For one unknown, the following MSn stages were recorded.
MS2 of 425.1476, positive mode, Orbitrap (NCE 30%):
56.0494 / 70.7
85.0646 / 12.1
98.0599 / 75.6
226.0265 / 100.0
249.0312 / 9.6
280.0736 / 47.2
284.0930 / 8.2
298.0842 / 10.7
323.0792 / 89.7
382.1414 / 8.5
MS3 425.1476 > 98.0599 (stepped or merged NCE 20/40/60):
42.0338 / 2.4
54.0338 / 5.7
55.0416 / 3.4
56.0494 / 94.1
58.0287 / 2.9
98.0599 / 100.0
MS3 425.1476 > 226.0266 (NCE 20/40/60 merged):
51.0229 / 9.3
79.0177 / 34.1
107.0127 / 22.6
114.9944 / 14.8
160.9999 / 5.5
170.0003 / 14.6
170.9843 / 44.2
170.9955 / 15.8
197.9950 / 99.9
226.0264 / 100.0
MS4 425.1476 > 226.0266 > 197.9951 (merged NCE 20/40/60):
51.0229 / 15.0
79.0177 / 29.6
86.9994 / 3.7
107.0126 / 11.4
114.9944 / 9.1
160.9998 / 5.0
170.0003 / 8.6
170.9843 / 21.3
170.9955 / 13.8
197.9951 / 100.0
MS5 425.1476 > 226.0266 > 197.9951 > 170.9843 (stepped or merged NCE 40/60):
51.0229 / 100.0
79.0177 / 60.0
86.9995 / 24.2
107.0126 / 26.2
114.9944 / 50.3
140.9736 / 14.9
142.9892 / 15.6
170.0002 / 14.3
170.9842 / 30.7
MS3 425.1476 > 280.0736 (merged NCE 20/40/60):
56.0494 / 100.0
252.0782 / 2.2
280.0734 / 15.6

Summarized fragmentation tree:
C20H26ClN2O6+ -(C15H18ClNO5)-> C5H8NO+
C20H26ClN2O6+ -(C10H17NO3)-> C10H9ClNO3+ -(C2H4)-> C8H5ClNO3+ -(CHN)-> C7H4ClO3+
C20H26ClN2O6+ -(C6H11NO3)-> C14H15ClNO3+
Adduct: [M+H]+
Formula: C20H25ClN2O6
Smiles: CCOc1cc(C2NC(=O)N(C)C(C)=C2C(=O)OCC2CCCO2)cc(Cl)c1O
